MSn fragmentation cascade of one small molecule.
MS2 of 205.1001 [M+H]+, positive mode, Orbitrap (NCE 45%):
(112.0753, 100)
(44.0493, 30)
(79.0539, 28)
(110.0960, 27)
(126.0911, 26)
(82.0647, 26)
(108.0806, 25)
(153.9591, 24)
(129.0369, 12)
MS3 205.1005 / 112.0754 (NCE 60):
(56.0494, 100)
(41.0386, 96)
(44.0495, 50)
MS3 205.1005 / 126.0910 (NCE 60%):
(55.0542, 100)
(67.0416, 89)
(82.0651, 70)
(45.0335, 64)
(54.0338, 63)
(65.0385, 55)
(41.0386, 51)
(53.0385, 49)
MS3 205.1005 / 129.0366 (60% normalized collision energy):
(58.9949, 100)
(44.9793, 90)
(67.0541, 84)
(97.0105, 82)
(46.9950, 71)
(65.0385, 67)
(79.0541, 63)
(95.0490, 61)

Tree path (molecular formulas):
C8H17N2O2S+, minus C2H7NOS gives C6H10NO+
C8H17N2O2S+, minus CH5NOS gives C7H12NO+
C8H17N2O2S+, minus C2H8N2O gives C6H9OS+
{"formula": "C8H16N2O2S", "smiles": "N=S1(=O)CCC2(CC1)CNCCO2"}
